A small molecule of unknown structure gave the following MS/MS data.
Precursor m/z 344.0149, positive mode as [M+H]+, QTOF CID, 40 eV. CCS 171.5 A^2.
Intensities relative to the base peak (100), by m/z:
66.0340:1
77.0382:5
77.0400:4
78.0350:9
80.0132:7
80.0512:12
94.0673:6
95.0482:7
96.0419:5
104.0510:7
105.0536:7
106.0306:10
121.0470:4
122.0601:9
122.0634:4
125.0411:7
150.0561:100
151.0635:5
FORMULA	C14H11ClFNO4S
SMILES	O=S(=O)(Nc1ccc2c(c1)OCCO2)c1ccc(Cl)cc1F
